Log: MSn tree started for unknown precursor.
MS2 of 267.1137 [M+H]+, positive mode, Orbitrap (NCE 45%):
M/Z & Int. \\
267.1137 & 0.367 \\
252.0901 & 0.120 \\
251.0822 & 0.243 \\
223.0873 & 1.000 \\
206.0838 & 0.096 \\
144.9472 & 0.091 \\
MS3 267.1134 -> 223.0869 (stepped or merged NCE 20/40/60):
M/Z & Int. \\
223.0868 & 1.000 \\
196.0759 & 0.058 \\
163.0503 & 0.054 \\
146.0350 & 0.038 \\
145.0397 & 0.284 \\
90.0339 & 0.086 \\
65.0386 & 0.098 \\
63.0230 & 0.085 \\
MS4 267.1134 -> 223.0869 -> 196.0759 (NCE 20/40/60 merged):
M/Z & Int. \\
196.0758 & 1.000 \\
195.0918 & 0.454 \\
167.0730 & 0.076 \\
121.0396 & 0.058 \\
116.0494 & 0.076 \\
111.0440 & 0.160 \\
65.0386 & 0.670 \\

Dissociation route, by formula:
C16H15N2O2+ -(C2H4O)-> C14H11N2O+ -(CHN)-> C13H10NO+
{"formula": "C16H14N2O2", "class": "Organoheterocyclic compounds > Diazanaphthalenes > Benzodiazines", "smiles": "COc1cc2ncc(-c3ccccc3)nc2cc1OC"}
